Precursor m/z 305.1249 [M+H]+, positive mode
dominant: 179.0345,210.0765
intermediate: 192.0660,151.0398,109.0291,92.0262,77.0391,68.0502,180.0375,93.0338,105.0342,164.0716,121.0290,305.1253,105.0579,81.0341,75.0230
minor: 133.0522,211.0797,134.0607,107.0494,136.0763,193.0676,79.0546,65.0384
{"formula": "C14H16N4O4", "diagnostic_ions": "105.0342 = benzoyl, 77.0391 = phenyl", "rdbe": "9", "smiles": "c1c(OCC(=O)O)cccc1C(=O)N(C)Cc1cn(C)nn1", "instrument": "Bruker timsTOF Pro 2", "collision_energy": "stepped 20/40/60 eV", "ccs": "173.6"}
